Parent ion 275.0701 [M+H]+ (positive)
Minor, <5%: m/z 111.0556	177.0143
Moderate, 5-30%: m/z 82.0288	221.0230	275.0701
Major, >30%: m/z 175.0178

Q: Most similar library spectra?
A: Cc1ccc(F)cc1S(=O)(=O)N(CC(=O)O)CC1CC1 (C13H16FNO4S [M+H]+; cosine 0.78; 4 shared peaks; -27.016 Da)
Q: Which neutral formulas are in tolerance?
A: C5H13Cl2FN8 (+1.5 ppm), C10H14N2O5S (+1.8 ppm), C13H19ClS2 (+4.2 ppm), C9H15N4O2PS (-9.2 ppm), C10H11FN2O6 (+9.9 ppm); 47 CHNOPSFCl formulas within 10 ppm
Q: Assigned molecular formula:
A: C10H14N2O5S
Q: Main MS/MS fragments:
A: 221.0230 C6H9N2O5S+, 175.0178 C5H7N2O3S+, 82.0288 C4H4NO+
Q: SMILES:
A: N(CC(=O)O)(C1CCC1)S(=O)(=O)Cc1ccon1
Q: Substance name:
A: 2-[N-cyclobutyl(1,2-oxazol-3-yl)methanesulfonamido]acetic acid
Q: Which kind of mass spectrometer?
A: Bruker timsTOF Pro 2
Q: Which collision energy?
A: stepped 20/40/60 eV
Q: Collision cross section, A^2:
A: 153.7
